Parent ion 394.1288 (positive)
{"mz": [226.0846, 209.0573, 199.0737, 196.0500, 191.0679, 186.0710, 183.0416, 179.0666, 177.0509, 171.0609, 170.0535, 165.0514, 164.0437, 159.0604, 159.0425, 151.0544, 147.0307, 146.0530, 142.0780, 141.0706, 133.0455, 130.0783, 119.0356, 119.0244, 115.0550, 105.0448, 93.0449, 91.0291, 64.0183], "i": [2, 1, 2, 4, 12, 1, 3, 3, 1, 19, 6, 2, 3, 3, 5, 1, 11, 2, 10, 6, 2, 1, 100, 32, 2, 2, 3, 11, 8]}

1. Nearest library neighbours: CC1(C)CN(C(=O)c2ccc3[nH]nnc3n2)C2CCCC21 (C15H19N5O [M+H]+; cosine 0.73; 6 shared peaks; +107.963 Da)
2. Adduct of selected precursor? [M+H]+
3. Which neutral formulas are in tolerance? C18H15F4N5O (+0.6 ppm), C12H25F2N3O5S2 (+2.9 ppm), C16H17F2N7OS (+8.1 ppm), C10H25ClN5O7P (+8.9 ppm), C14H19F3N5O3P (+9.6 ppm); 135 CHNOPSFCl formulas within 10 ppm
4. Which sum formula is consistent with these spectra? C18H15F4N5O
5. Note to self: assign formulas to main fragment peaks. 183.0416 C10H6F3+, 159.0604 C11H8F+, 147.0307 C6H3N4O+, 119.0356 C5H3N4+, 64.0183 C4H2N+
6. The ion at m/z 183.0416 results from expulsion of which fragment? C8H10FN5O
7. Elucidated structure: O=C(c1ccc2[nH]nnc2n1)N1CCC(F)(c2ccccc2C(F)(F)F)CC1
8. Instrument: Bruker timsTOF Pro 2
9. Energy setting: 60 eV
10. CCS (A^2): 185.7
